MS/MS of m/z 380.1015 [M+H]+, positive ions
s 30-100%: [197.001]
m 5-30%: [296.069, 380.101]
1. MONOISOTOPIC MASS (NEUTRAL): 379.0935
2. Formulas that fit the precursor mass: C17H18ClN3O5 (+1.9 ppm), C14H23FN3O2PS2 (-2.9 ppm), C17H19FN3O2PS (+6.0 ppm), C17H19Cl2N5O (-6.4 ppm), C9H23FN5O4PS2 (+7.7 ppm); 135 CHNOPSFCl formulas within 10 ppm
3. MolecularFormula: C17H18ClN3O5
4. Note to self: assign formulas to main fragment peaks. 296.069 C14H15ClNO4+; 197.001 C9H6ClO3+
5. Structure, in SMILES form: COC1CC(c2nnc(C)o2)N(C(=O)c2cc(Cl)c3c(c2)OCCO3)C1
6. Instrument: Bruker timsTOF Pro 2
7. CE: 20 eV
8. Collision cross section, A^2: 188.0
